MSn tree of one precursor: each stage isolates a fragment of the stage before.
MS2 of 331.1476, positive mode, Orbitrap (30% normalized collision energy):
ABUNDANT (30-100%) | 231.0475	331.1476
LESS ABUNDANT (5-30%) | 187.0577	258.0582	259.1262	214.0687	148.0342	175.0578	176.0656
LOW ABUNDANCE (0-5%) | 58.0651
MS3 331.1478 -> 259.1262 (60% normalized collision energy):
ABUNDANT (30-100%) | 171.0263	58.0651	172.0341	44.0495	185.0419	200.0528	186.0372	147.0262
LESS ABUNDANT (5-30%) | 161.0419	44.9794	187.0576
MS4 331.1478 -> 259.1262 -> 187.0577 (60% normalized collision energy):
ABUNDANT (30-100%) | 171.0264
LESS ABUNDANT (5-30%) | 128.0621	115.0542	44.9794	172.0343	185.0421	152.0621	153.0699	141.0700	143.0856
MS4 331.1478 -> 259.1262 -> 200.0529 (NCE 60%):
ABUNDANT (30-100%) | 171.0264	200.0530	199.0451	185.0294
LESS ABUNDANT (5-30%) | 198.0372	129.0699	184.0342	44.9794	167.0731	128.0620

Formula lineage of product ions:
C18H23N2O2S+ -(C3H4O2)-> C15H19N2S+ -(C3H8N2)-> C12H11S+
C18H23N2O2S+ -(C3H4O2)-> C15H19N2S+ -(C3H9N)-> C12H10NS+
Q: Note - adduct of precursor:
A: [M+H]+
Q: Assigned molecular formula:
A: C18H22N2O2S
Q: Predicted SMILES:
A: CCOC(=O)C(C#N)(CCN(C)C)c1csc2ccc(C)cc12
